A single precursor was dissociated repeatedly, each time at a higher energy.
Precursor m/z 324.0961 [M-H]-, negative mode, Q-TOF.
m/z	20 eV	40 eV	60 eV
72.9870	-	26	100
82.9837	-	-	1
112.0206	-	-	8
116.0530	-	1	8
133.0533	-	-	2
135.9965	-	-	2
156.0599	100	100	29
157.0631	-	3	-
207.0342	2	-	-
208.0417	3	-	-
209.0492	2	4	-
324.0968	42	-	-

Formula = C13H19N5OS2
Smiles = CCc1cnc(CNC(=O)Nc2nnc(C(C)(C)C)s2)s1
